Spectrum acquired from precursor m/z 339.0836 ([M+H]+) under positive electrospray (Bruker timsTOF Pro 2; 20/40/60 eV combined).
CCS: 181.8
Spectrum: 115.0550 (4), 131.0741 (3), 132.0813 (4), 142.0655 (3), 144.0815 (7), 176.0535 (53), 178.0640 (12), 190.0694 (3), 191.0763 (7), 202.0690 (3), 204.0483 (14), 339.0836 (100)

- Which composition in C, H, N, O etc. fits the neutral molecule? C15H18N2O3S2
- Title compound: 4-{3,4,6-trimethylthieno[2,3-b]pyridine-2-carbonyl}-1lambda6-thiomorpholine-1,1-dione
- Inferred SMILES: Cc1cc(C)c2c(C)c(C(=O)N3CCS(=O)(=O)CC3)sc2n1
